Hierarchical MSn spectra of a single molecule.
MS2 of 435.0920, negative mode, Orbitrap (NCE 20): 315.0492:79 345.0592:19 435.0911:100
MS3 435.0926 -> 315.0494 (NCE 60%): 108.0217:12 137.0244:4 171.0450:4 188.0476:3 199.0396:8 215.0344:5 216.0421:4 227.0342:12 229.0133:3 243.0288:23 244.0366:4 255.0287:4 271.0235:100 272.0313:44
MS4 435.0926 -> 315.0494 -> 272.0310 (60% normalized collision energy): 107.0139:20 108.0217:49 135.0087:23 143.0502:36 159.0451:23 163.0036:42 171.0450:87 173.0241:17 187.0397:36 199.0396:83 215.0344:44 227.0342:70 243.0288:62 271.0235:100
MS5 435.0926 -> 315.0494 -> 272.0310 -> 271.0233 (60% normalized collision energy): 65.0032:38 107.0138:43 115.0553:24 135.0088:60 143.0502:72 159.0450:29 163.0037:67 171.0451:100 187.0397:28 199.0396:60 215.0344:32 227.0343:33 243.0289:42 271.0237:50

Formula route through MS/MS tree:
C20H19O11- -(C4H8O4)-> C16H11O7- -(C2H3O)-> C14H8O6- -(H)-> C14H7O6-
1. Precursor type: [M-H]-
2. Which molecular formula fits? C20H20O11
3. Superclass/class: 1-benzopyrans
4. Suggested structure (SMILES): COc1c(O)ccc2c(=O)c3c(O)c(C4OC(CO)C(O)C(O)C4O)c(O)cc3oc12
5. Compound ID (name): Irisxanthone
